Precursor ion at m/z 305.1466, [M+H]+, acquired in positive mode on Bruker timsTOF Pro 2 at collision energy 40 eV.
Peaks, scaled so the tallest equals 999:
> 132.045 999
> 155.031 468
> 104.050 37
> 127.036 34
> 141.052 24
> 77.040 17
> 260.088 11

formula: C17H18F2N2O
smiles: C(NCC)c1ccccc1NC(=O)c1cc(F)c(C)cc1F
